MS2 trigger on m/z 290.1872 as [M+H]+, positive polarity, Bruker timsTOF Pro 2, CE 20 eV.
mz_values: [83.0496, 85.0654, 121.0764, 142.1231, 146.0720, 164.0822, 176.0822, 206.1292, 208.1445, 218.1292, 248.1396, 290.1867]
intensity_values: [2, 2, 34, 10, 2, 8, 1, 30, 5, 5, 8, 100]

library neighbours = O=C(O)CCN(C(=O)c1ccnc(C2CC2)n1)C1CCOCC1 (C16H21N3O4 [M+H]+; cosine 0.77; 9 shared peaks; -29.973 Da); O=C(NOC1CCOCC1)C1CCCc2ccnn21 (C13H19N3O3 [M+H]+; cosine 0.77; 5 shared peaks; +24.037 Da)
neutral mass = 289.1790
candidate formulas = C16H23N3O2 (+3.1 ppm), C11H23F4N3O (+7.6 ppm), C9H20FN9O (+8.4 ppm), C13H27N3O2S (-8.6 ppm); 10 CHNOPSFCl formulas within 10 ppm
formula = C16H23N3O2
smiles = n1ccc(C(=O)N(C(C)C)C2CCOCC2)nc1C1CC1
